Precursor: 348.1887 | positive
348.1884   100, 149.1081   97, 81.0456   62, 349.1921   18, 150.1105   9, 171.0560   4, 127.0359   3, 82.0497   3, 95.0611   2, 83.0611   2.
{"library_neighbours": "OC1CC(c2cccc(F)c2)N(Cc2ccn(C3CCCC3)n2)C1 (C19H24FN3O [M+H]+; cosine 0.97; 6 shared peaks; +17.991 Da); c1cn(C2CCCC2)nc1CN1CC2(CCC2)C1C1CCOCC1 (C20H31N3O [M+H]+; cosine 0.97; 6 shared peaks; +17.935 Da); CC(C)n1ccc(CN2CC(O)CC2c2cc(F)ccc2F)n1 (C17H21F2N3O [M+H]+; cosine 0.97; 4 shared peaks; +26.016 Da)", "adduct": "[M+H]+", "candidate_formulas": "C11H25ClF3N7 (+0.6 ppm), C19H23F2N3O (+1.5 ppm), C16H24F3N3O2 (-1.8 ppm), C15H30N3O2PS (+5.2 ppm); 37 CHNOPSFCl formulas within 10 ppm", "formula": "C19H23F2N3O", "precursor_ion": "C19H24F2N3O+", "rdbe": "9", "groups": "alcohol; tertiary amine; benzene ring; pyrrolidine; pyrazole; aryl fluoride", "smiles": "C1CCC(n2ccc(CN3CC(O)CC3c3ccc(F)c(F)c3)n2)C1", "instrument": "Bruker timsTOF Pro 2", "collision_energy": "stepped 20/40/60 eV", "ccs": "180.4"}
